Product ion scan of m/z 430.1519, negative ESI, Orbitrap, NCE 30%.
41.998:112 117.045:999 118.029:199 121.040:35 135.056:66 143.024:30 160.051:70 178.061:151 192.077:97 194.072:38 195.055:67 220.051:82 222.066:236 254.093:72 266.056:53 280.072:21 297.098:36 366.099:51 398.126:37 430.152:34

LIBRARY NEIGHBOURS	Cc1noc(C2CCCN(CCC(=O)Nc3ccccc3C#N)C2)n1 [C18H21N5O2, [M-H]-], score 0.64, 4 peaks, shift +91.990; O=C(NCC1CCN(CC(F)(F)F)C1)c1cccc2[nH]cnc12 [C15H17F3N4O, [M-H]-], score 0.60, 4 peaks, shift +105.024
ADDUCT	[M-H]-
NEUTRAL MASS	431.1594
FORMULA	C23H21N5O4
PRECURSOR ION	C23H20N5O4-
GROUPS	amide; methoxy; benzene ring; pyridine
SMILES	c1(C(=O)NN=Cc2ccccc2OC)cccc(C(=O)NN=Cc2ccccc2OC)n1
